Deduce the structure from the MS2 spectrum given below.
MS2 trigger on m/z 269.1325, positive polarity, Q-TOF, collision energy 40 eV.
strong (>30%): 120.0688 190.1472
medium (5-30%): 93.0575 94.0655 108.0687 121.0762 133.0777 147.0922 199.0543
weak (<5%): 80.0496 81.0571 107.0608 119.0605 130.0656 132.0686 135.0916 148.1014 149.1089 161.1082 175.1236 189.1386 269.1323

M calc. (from [M+H]+): 269.1325 - 1.0073 = 268.1252 Da
Candidates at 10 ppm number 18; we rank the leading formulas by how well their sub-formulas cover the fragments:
C13H20N2O2S +2.5 ppm, 95%
C11H14F2N6 +1.6 ppm, 55%
C10H21FN2O3S -1.7 ppm, 46%
C10H18F2N2O4 +6.6 ppm, 46%
C13H20N2O2S explains m/z 190.1472 as C12H18N2+, a fragment for which C11H14F2N6 has no subformula.
Highest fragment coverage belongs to C13H20N2O2S, which deviates by +2.5 ppm and has RDBE 5.
Product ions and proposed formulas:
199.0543 C8H11N2O2S+, loss of C5H10
190.1472 C12H18N2+, loss of CH3O2S
161.1082 C10H13N2+, loss of C3H8O2S
147.0922 C9H11N2+, loss of C4H10O2S
121.0762 C7H9N2+, loss of C6H12O2S
120.0688 C7H8N2+, loss of C6H13O2S
108.0687 C6H8N2+, loss of C7H13O2S
94.0655 C6H8N+, loss of C7H13NO2S
93.0575 C6H7N+, loss of C7H14NO2S
Here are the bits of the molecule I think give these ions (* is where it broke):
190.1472 *Nc1cccc(N2CCCCCC2)c1
94.0655 *Nc1cccc(*)c1
93.0575 *Nc1cccc(*)c1
Output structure C1CCCCCN1c1cccc(NS(C)(=O)=O)c1, formula C13H20N2O2S.
